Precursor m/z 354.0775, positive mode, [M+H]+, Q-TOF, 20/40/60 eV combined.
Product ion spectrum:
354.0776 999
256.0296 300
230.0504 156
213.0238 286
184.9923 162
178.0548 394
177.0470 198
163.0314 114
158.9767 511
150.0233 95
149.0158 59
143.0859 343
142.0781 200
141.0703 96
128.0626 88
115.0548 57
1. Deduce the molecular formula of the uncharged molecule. C16H17Cl2N3O2
2. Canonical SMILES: Cc1nnc(CC(=O)N2CCC(c3c(Cl)cccc3Cl)CC2)o1
